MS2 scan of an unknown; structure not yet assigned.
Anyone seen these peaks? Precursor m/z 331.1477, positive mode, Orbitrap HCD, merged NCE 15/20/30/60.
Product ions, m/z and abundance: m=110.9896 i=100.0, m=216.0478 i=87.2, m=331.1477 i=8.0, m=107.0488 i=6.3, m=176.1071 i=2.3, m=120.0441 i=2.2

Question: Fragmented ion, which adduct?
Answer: [M+H]+
Question: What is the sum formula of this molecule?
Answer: C18H22N2O2S
Question: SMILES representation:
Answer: CC1CN(Cc2ccc(NC(=O)c3cccs3)cc2)CC(C)O1
